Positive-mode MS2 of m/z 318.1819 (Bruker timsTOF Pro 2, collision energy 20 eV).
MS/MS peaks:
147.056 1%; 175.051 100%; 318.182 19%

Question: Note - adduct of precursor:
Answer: [M+H]+
Question: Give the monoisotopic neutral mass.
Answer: 317.1739
Question: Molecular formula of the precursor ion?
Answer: C17H24N3O3+
Question: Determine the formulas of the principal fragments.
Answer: 175.051 C9H7N2O2+
Question: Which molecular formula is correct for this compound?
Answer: C17H23N3O3
Question: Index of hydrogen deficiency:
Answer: 8
Question: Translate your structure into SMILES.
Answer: CC(C)COC1CCN(C(=O)c2ccc3[nH]c(=O)n(C)c3c2)C1
